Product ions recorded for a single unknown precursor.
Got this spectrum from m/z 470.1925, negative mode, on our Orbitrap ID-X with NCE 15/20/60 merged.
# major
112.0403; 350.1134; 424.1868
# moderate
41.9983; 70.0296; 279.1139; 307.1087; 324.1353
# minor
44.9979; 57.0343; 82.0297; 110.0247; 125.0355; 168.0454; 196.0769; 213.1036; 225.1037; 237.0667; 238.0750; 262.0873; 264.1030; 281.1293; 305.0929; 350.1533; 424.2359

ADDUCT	[M+HCOO]-
FORMULA	C23H27N3O5
SMILES	CC(C)(C)OC(=O)NCCCC#Cc1cccc2c1CN(C1CCC(=O)NC1=O)C2=O
